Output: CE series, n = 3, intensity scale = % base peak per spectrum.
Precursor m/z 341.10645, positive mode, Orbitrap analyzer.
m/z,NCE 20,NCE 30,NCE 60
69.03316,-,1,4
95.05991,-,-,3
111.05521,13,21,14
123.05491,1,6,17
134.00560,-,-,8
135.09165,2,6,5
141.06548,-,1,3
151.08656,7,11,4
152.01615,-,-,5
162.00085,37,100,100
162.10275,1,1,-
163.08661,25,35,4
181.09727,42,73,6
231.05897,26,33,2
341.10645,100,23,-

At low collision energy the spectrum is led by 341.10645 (C17H17N4O2S+); at high energy, 162.00085 (C8H4NOS+) takes over.
Adduct	[M+H]+
Fragments	231.05897 C12H11N2OS+; 163.08661 C9H11N2O+; 162.00085 C8H4NOS+; 151.08656 C8H11N2O+; 123.05491 C6H7N2O+; 111.05521 C5H7N2O+
Formula	C17H16N4O2S
Smiles	C1C(Cn2nc(C)ccc2=O)CN1C(=O)c1ccc2ncsc2c1
